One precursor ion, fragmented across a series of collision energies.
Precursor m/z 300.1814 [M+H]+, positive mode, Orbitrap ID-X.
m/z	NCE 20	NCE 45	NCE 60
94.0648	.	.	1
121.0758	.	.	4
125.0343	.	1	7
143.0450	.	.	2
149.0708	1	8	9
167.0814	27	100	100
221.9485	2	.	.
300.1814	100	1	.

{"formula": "C16H21N5O", "smiles": "O=C(c1cn2c(n1)CCCC2)N1CCC(c2ccn[nH]2)CC1"}
